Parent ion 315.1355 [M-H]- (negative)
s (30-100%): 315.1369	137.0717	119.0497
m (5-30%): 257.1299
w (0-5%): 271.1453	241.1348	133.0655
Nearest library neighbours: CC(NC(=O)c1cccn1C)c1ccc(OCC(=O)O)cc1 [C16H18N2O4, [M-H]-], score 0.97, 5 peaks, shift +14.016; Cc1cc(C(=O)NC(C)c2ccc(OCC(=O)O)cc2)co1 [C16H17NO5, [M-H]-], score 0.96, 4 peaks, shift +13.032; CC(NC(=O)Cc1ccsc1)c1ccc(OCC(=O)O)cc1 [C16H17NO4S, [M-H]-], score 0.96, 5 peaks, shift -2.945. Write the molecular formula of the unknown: C17H20N2O4. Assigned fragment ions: 257.1299 C15H17N2O2-, 137.0717 C7H9N2O-, 119.0497 C8H7O-. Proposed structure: Cc1ccc(C(=O)NC(C)c2ccc(OCC(=O)O)cc2)n1C. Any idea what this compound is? 2-(4-{1-[(1,5-dimethyl-1H-pyrrol-2-yl)formamido]ethyl}phenoxy)acetic acid. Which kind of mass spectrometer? Bruker timsTOF Pro 2. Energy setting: 20 eV. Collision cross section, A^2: 177.6.
